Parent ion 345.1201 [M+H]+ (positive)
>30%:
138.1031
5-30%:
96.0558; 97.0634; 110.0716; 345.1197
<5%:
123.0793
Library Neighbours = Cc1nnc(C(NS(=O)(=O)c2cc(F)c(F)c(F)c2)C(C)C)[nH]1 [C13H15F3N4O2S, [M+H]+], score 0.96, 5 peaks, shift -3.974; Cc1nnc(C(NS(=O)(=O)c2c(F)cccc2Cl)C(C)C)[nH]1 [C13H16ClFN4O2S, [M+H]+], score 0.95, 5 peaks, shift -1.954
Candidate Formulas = C14H18F2N4O2S (+2.8 ppm), C10H18F2N4O7 (-4.5 ppm), C11H22FN2O7P (-5.9 ppm); 80 CHNOPSFCl formulas within 10 ppm
Formula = C14H18F2N4O2S
Fragments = 138.1031 C7H12N3+, 96.0558 C4H6N3+
Smiles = Cc1nnc(C(NS(=O)(=O)c2cc(F)c(C)cc2F)C(C)C)[nH]1
Instrument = Bruker timsTOF Pro 2
Collision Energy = stepped 20/40/60 eV
Ccs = 178.2
